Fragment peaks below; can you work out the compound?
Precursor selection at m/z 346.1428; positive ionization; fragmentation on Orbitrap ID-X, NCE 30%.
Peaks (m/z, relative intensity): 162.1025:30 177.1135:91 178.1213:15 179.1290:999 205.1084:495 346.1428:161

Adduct [M+H]+ -> M = 346.1428 - 1.0073 = 345.1355 Da
Accurate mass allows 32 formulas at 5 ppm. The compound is C17H20ClN5O (-0.3 ppm, 10 rings plus double bonds).
Main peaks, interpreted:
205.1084 C10H13N4O+, loss of C7H8ClN
179.1290 C9H15N4+, loss of C8H6ClNO
177.1135 C9H13N4+, loss of C8H8ClNO
Which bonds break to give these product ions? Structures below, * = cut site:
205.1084 *C(=O)NCc1ccnc(N2CCCC2)n1
179.1290 *NCc1ccnc(N2CCCC2)n1
177.1135 *NCc1ccnc(N2CCCC2)n1
Spectrum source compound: Cc1ccc(NC(=O)NCc2ccnc(N3CCCC3)n2)c(Cl)c1, C17H20ClN5O.
